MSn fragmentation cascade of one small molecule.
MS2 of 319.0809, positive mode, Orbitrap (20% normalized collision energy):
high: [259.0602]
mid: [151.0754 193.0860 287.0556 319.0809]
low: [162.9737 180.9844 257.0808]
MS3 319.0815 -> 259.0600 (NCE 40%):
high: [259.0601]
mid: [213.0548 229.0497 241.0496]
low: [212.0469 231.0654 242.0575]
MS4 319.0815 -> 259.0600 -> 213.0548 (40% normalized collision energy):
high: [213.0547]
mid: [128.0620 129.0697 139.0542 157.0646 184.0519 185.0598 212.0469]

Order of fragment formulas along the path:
C16H15O7+ -(C2H4O2)-> C14H11O5+ -(CH2O2)-> C13H9O3+
{"adduct": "[M+H]+", "formula": "C16H14O7", "class": "Organoheterocyclic compounds > Benzopyrans > 1-benzopyrans", "np_class": "Polyketides / Xanthones / Methyl xanthones", "smiles": "COC(=O)C1c2c(oc3cc(CO)cc(O)c3c2=O)C=CC1O", "name": "AGI-B4"}
